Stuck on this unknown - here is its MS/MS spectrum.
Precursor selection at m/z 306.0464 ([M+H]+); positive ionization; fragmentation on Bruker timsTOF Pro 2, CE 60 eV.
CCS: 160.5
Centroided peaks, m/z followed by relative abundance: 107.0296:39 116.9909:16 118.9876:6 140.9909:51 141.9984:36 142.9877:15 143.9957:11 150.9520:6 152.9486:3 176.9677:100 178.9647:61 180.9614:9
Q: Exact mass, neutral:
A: 305.0386
Q: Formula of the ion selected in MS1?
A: C13H15Cl2FNO2+
Q: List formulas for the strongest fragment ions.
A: 176.9677 C7H4Cl2F+, 141.9984 C7H4ClF+, 140.9909 C7H3ClF+, 107.0296 C7H4F+
Q: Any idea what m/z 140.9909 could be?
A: C7H3ClF+
Q: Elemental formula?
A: C13H14Cl2FNO2
Q: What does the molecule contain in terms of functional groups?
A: carboxylic acid, tertiary amine, benzene ring, piperidine, aryl fluoride, aryl chloride
Q: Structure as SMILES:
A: O=C(O)C1CCCCN1Cc1ccc(F)c(Cl)c1Cl
Q: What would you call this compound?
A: 1-[(2,3-dichloro-4-fluorophenyl)methyl]piperidine-2-carboxylic acid
